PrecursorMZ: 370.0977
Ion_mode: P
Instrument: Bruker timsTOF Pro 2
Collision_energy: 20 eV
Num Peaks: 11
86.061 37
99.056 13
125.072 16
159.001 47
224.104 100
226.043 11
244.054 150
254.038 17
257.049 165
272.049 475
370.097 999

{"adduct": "[M+H]+", "formula": "C16H17ClFN3O4", "fragments": "272.049 C12H12ClFNO3+; 244.054 C11H12ClFNO2+; 159.001 C7H5ClFO+; 86.061 C4H8NO+", "smiles": "CCc1nnc(C2CC(O)CN2C(=O)COc2ccc(F)c(Cl)c2)o1"}
